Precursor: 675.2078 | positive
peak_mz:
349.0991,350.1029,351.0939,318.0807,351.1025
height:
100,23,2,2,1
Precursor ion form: [2M+Na]+
Provide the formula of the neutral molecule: C18H18N2O2S
MS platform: Bruker timsTOF Pro 2
Collision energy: stepped 20/40/60 eV
Collision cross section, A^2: 262.8
